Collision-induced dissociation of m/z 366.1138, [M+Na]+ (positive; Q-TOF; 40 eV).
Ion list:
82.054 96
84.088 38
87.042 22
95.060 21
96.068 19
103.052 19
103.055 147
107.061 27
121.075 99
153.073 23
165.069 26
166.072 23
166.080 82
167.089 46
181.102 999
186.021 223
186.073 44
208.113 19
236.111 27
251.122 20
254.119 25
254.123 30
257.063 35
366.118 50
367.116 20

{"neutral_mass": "343.1242", "formula": "C19H21NO3S", "precursor_ion": "C19H21NNaO3S+", "smiles": "CC(NC(=O)C1CCS(=O)(=O)C1)(c1ccccc1)c1ccccc1"}
